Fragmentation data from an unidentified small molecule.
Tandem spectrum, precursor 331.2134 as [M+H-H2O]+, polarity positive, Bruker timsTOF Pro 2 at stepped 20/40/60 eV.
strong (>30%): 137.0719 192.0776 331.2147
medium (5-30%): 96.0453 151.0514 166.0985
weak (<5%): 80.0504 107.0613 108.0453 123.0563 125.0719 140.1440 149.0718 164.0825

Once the [M+H-H2O]+ adduct is accounted for, M = 331.2134 + 17.0033 = 348.2167 Da.
A 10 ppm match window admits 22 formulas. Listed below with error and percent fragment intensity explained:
C11H28N10OS -0.4 ppm, 100%
C18H28N4O3 +1.6 ppm, 100%
C12H29N8O2P +4.5 ppm, 100%
C11H25FN10O2 +6.0 ppm, 100%
Result: C18H28N4O3 (+1.6 ppm, RDBE 7). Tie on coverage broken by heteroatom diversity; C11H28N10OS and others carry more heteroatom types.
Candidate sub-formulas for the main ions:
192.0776 C9H10N3O2+, loss of C9H17N
166.0985 C8H12N3O+, loss of C10H15NO
151.0514 C7H7N2O2+, loss of C11H20N2
137.0719 C7H9N2O+, loss of C11H18N2O
96.0453 C5H6NO+, loss of C13H21N3O
Likely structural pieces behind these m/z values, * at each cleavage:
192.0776 *C(*)Nc1ncc(C(=O)OCC)c(C)n1
96.0453 *C(*)N1CCOCC1
Record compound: ethyl 2-{[2,2-dimethyl-3-(morpholin-4-yl)cyclobutyl]amino}-4-methylpyrimidine-5-carboxylate [C18H28N4O3] CCOC(=O)c1cnc(NC2CC(N3CCOCC3)C2(C)C)nc1C
